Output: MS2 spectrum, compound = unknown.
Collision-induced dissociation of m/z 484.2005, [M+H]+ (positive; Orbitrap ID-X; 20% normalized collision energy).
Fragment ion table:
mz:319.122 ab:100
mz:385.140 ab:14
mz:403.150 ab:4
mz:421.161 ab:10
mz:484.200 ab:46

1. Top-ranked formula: C24H29N5O4S
2. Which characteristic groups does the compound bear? ester, amide, thioether, benzene ring, piperidine, pyrimidine
3. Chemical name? ETHYL 4-[2-({6-[4-(CYCLOPROPYLCARBAMOYL)PIPERIDIN-1-YL]PYRIMIDIN-4-YL}SULFANYL)ACETAMIDO]BENZOATE
4. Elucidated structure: c1cc(NC(=O)CSc2cc(N3CCC(C(=O)NC4CC4)CC3)ncn2)ccc1C(=O)OCC
